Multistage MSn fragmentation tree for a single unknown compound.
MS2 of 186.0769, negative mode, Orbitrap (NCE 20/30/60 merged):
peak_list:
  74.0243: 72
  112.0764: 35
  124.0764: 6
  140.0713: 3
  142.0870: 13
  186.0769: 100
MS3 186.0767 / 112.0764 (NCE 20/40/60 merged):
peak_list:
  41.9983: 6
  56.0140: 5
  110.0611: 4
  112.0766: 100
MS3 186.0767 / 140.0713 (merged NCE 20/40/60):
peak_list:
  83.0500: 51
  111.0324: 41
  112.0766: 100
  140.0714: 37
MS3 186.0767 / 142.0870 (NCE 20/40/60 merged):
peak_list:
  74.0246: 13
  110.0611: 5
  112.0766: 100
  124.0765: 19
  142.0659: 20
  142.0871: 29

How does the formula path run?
C8H12NO4-, minus C2H2O3 gives C6H10NO-
C8H12NO4-, minus CH2O2 gives C7H10NO2-
C8H12NO4-, minus CO2 gives C7H12NO2-
Precursor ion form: [M-H]-
Identify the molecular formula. C8H13NO4
Resolved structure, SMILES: C(=O)(NCC(=O)O)C1CCOCC1
